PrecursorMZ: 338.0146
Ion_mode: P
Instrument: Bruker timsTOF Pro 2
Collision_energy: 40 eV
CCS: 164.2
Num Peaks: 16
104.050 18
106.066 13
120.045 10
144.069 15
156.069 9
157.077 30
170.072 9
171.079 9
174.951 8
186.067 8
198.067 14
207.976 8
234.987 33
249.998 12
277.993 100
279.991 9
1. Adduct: [M+H]+
2. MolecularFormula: C13H12BrN3O3
3. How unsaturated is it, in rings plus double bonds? 9
4. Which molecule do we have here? methyl 2-({3-[(5-bromopyrimidin-2-yl)oxy]phenyl}amino)acetate
5. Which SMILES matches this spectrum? COC(=O)CNc1cccc(Oc2ncc(Br)cn2)c1
